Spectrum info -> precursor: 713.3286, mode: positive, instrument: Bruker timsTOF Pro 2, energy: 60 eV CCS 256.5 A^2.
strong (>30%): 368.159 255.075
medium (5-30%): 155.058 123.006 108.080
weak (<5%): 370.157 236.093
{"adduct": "[2M+Na]+", "neutral_mass": "345.1689", "formula": "C18H23N3O4", "fragments": "368.159 C18H23N3NaO4+; 123.006 C4H4NaO3+; 108.080 C5H11NNa+", "groups": "carboxylic acid, amide, benzene ring", "smiles": "Cc1ccc(-c2noc(CCC(=O)NC(C(=O)O)C(C)(C)C)n2)cc1"}
